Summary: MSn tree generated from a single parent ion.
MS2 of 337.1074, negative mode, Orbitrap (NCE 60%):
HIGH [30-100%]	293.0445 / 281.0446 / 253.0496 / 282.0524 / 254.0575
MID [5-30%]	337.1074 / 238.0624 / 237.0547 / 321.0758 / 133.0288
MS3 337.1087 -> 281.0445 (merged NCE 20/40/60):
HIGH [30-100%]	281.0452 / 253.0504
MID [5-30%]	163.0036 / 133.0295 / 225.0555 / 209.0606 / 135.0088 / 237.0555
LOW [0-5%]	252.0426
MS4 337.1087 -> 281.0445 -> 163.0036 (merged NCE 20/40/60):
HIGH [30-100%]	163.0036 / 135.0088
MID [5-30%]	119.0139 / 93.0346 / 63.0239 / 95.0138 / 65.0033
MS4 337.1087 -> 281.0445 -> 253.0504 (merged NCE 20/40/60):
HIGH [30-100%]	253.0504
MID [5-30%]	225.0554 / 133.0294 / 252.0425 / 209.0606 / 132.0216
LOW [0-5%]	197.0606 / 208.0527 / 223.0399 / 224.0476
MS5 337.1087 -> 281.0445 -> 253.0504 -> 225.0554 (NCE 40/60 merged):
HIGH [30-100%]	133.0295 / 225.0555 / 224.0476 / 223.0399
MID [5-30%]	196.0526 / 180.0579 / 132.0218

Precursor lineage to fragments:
C20H17O5- -(C4H8)-> C16H9O5- -(CO)-> C15H9O4- -(CO)-> C14H9O3-
1. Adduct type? [M-H]-
2. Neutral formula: C20H18O5
3. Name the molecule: Wighteone
4. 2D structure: CC(C)=CCc1c(O)cc2occ(-c3ccc(O)cc3)c(=O)c2c1O
